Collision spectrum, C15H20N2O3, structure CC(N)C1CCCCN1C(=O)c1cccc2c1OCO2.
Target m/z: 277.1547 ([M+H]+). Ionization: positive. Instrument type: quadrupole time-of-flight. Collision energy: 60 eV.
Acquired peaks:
77.039:0.04 "C6H5+"
84.081:0.09 "C5H10N+"
93.034:0.04 "C6H5O+"
95.086:0.09 "C7H11+"
96.082:0.04 "C6H10N+"
112.112:0.14 "C7H14N+"
121.029:0.17 "C7H5O2+"
149.024:1.00 "C8H5O3+"
